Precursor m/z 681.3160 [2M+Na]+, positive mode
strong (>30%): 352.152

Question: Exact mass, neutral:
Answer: 329.1627
Question: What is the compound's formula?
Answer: C19H23NO4
Question: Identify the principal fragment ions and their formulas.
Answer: 352.152 C19H23NNaO4+
Question: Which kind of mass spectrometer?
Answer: Bruker timsTOF Pro 2
Question: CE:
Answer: 60 eV
Question: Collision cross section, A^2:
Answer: 264.0
